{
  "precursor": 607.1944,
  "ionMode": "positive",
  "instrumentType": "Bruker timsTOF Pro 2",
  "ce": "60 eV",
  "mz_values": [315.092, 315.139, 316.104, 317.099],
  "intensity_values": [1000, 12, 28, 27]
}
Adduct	[2M+Na]+
Neutral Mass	292.1023
Formula	C15H14F2N2O2
